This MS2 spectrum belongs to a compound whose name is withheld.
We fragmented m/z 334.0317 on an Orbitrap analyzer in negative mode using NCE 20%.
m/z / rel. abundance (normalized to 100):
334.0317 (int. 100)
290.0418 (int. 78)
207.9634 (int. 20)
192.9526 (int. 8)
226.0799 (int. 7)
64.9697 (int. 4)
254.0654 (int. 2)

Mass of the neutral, [M-H]- basis: 334.0317 + 1.0073 = 335.0390 Da
Formula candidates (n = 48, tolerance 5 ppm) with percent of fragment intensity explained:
C10H17F3NO2PS2 -0.2 ppm, 89%
C9H20Cl2N3O2PS -0.3 ppm, 97%
C11H11F2N3O5S +0.7 ppm, 88%
C12H15FNO5PS -0.8 ppm, 97%
C13H15ClFNO4S -1.4 ppm, 97%
No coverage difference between C13H15ClFNO4S and C9H20Cl2N3O2PS was observed; formula = C13H15ClFNO4S (-1.4 ppm, RDBE 6).
Annotated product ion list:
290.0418 C12H14ClFNO2S-, loss of carbon dioxide (CO2)
64.9697 HO2S-, loss of C13H13ClFNO2
Give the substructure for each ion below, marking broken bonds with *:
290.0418 *CCC1CCCN1S(=O)(=O)c1cc(F)ccc1Cl
Confirmed: C1(CCC(=O)O)CCCN1S(=O)(=O)c1cc(F)ccc1Cl (C13H15ClFNO4S).
